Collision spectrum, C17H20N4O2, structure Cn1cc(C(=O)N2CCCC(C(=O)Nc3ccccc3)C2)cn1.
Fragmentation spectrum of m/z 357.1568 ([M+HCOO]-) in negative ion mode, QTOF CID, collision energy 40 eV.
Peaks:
<peaks>
	81.046 Th, 196
	92.051 Th, 654
	150.067 Th, 726
	174.094 Th, 245
	186.090 Th, 109
	203.118 Th, 999
	206.092 Th, 151
	311.151 Th, 945
</peaks>
